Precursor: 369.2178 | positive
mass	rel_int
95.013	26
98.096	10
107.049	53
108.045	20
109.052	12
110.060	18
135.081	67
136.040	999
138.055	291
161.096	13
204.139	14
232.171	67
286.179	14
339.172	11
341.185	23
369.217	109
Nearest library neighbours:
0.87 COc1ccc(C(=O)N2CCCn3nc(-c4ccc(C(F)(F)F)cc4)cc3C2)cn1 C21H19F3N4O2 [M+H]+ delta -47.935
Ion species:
[M+H]+
Provide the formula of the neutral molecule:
C22H28N2O3
Which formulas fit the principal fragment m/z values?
138.055 C7H8NO2+; 136.040 C7H6NO2+; 135.081 C9H11O+
Any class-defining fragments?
107.049 = hydroxybenzyl
Molecular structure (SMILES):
CCOc1ccc(CCC2CCN(C(=O)c3ccc(=O)n(C)c3)CC2)cc1
Instrument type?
Bruker timsTOF Pro 2
CE:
40 eV
Collision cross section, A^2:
190.3
